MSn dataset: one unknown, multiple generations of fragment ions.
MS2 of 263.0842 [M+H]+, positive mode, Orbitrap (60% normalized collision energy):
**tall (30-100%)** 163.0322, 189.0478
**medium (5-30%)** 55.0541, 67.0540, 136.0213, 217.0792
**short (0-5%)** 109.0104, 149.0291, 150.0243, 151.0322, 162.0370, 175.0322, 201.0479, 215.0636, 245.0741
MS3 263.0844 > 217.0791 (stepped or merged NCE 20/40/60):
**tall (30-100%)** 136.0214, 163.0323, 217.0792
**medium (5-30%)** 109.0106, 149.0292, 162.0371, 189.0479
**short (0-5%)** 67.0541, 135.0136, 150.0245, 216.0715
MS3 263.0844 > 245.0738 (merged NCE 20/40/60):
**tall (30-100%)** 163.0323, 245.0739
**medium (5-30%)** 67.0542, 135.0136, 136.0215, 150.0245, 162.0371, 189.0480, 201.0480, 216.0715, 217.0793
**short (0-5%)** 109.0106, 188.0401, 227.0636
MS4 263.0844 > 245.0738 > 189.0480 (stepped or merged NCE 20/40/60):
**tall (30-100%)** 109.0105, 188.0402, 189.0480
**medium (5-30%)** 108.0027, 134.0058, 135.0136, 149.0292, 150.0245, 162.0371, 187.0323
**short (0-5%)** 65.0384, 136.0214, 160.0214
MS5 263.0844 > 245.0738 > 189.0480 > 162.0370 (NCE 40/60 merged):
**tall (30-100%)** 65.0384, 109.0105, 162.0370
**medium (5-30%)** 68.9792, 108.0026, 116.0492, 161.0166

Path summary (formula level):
C13H15N2O2S+ -(CH2O2)-> C12H13N2S+
C13H15N2O2S+ -(H2O)-> C13H13N2OS+ -(C3H4O)-> C10H9N2S+ -(CHN)-> C9H8NS+
What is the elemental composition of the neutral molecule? C13H14N2O2S. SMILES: O=C(O)C1CCN(c2nc3ccccc3s2)CC1.
